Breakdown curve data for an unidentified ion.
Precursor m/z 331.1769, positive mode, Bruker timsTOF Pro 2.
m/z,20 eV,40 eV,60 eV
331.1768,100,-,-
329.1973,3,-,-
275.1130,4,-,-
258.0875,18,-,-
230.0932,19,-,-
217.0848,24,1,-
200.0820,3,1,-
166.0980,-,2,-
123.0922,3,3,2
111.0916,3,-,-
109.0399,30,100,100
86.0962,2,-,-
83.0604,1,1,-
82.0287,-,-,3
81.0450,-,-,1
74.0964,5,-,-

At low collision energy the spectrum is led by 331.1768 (C17H23N4O3+); at high energy, 109.0399 (C5H5N2O+) takes over.
Adduct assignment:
[M+H]+
Major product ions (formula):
258.0875 C13H12N3O3+; 230.0932 C12H12N3O2+; 109.0399 C5H5N2O+
Provide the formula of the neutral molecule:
C17H22N4O3
Structure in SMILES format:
CC(C)CNC(=O)COc1ccc(NC(=O)c2cnn(C)c2)cc1
What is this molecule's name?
1-methyl-N-(4-{[(2-methylpropyl)carbamoyl]methoxy}phenyl)-1H-pyrazole-4-carboxamide
